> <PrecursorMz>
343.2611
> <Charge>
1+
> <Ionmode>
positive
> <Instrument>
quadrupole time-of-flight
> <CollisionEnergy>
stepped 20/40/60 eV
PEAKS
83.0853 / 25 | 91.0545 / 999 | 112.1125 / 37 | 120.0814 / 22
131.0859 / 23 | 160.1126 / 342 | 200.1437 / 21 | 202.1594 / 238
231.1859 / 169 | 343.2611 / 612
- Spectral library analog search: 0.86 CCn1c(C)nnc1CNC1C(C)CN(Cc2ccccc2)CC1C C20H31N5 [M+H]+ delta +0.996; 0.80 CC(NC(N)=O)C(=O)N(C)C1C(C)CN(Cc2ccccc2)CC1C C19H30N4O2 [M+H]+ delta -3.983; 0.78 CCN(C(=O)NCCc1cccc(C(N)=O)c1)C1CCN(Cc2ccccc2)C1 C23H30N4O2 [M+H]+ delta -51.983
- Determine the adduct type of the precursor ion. [M+H]+
- Formula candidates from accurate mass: C19H30N6 (+1.8 ppm), C18H34N2O4 (+5.7 ppm), C23H34O2 (-6.0 ppm); 11 CHNOPSFCl formulas within 10 ppm
- From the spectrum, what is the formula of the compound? C19H30N6
- Fragmentation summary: 231.1859 C15H23N2+; 202.1594 C14H20N+; 160.1126 C11H14N+; 112.1125 C7H14N+; 91.0545 C7H7+
- Proposed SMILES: CC1CN(Cc2ccccc2)CC(C)C1NCc1nnnn1C(C)C
